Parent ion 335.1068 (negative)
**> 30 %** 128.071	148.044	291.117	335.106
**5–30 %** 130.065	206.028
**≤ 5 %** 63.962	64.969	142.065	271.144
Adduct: [M-H]-
Neutral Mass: 336.1144
Candidate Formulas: C16H20N2O4S (-0.9 ppm), C13H24ClF3O2S (+0.9 ppm), C8H19ClF2N6O4 (+4.9 ppm), C18H22Cl2N2 (-5.7 ppm), C15H23Cl2FN2O (-9.1 ppm); 77 CHNOPSFCl formulas within 10 ppm
Formula: C16H20N2O4S
Fragments: 291.117 C15H19N2O2S-; 206.028 C10H8NO2S-; 148.044 C5H10NO2S-; 130.065 C9H8N-; 128.071 C6H10NO2-; 63.962 O2S-
Neutral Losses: CO2 (carbon dioxide) to 291.117
Groups: carboxylic acid; nitrile; sulfonamide; benzene ring; piperidine
Smiles: Cc1cc(C#N)cc(C)c1CS(=O)(=O)N1CCCC(C(=O)O)C1
Name: 1-[(4-cyano-2,6-dimethylphenyl)methanesulfonyl]piperidine-3-carboxylic acid
Instrument: Bruker timsTOF Pro 2
Collision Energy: 20/40/60 eV combined
Ccs: 178.2
